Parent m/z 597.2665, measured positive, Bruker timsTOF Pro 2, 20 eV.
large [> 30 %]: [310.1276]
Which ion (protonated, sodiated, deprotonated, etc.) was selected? [2M+Na]+. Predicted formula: C14H17N5O2. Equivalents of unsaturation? 9.
